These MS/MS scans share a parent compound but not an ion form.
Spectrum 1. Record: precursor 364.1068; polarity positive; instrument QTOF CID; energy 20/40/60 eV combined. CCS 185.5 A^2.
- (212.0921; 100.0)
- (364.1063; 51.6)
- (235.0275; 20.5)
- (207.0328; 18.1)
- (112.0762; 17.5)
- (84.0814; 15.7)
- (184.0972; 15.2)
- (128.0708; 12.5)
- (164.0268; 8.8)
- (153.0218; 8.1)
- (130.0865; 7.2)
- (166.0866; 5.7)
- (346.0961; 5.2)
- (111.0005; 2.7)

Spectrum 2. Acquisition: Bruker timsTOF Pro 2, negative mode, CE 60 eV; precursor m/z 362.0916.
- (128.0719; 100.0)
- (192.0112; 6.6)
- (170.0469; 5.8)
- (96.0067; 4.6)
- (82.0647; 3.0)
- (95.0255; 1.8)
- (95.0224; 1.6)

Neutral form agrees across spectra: 363.0995 from 364.1068 as [M+H]+; 363.0989 from 362.0916 as [M-H]-.
Formula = C17H18ClN3O4
Fragments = from the [M-H]- precursor, 128.0719 C6H10NO2-
Smiles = C(=O)(CCc1nc(-c2ccc(Cl)cc2)no1)N1CCCC(C(=O)O)C1
